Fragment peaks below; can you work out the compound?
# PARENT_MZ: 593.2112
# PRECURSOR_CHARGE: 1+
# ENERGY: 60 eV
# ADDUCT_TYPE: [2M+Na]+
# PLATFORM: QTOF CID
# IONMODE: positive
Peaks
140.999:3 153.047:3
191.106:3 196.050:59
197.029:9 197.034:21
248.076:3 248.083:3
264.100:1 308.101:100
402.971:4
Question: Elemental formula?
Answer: C15H15N3O3
Question: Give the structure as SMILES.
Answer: O=C(O)CC1(NC(=O)c2ccc3cccnc3n2)CCC1
